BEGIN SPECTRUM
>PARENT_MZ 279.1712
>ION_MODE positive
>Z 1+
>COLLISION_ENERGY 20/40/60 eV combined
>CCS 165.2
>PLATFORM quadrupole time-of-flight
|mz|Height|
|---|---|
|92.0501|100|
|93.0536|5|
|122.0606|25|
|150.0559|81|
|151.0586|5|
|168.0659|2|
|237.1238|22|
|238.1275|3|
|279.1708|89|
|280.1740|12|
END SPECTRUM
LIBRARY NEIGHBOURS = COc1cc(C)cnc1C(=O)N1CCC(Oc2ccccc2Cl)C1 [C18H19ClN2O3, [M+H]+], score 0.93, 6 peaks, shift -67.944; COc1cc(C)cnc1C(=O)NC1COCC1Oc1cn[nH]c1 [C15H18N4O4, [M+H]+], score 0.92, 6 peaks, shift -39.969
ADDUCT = [M+H]+
FORMULA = C15H22N2O3
FRAGMENTS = 237.1238 C12H17N2O3+; 150.0559 C8H8NO2+; 122.0606 C7H8NO+; 92.0501 C6H6N+
NEUTRAL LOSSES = C3H6 (propene) to 237.1238
RDBE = 6
SMILES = COc1cc(C)cnc1C(=O)N1CCC(OC(C)C)C1
